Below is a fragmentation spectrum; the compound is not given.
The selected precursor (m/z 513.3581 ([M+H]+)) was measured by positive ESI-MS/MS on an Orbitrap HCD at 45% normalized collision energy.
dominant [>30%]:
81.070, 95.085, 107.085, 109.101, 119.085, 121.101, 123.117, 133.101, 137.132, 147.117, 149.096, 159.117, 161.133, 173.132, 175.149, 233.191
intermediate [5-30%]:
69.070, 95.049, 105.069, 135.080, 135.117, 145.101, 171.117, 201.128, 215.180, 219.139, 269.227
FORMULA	C32H48O5
SMILES	CC(=O)OC1CCC2(C)C(CCC3(C)C2C(=O)C=C2C4C(C)C(C)CCC4(C)CCC23C)C1(C)C(=O)O
NAME	AKBA
